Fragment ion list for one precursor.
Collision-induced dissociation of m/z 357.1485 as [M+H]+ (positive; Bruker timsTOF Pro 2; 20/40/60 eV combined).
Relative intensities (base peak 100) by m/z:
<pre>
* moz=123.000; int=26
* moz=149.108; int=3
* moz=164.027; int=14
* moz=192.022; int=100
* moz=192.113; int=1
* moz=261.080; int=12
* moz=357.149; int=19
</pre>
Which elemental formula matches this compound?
C19H21ClN4O
Top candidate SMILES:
Cc1n[nH]c(C)c1C1CCCN1C(=O)c1c(Cl)c2ccccc2n1C
